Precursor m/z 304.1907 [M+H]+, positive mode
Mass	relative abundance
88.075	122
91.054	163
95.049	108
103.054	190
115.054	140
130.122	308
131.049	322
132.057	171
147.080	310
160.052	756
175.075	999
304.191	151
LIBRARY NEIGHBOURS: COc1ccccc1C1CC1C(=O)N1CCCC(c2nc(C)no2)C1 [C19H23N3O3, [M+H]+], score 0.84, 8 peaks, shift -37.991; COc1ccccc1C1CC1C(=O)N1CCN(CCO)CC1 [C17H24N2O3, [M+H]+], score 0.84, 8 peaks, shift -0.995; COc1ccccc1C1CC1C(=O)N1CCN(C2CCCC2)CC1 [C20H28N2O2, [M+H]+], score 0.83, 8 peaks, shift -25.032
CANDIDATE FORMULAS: C18H25NO3 (-0.1 ppm), C8H23F2N7O3 (+1.3 ppm), C11H25N7OS (-2.3 ppm), C12H26N5O2P (+3.3 ppm); 8 CHNOPSFCl formulas within 5 ppm
FORMULA: C18H25NO3
PRECURSOR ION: C18H26NO3+
FRAGMENTS: 175.075 C11H11O2+; 160.052 C10H8O2+; 131.049 C9H7O+
DIAGNOSTIC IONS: 91.054 = benzyl/tropylium
SMILES: COc1ccc(C2CC2C(=O)N2CCC(C)OC(C)C2)cc1
INSTRUMENT: Orbitrap ID-X, MSn scans merged into one pseudo-MS2
COLLISION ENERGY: merged NCE 20/30/40/60
